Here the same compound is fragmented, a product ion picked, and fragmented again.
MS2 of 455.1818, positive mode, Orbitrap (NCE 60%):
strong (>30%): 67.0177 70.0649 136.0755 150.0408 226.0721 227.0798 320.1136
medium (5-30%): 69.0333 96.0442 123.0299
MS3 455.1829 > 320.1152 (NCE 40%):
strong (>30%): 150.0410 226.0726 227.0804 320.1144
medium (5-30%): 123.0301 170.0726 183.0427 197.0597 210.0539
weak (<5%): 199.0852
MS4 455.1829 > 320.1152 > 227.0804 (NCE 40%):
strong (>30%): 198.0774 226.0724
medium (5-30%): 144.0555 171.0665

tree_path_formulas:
C25H23N6O3+ -(C8H9NO)-> C17H14N5O2+
{"adduct": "[M+H]+", "formula": "C25H22N6O3", "name": "Tirabrutinib", "smiles": "CC#CC(=O)N1CCC(n2c(=O)n(-c3ccc(Oc4ccccc4)cc3)c3c(N)ncnc32)C1"}
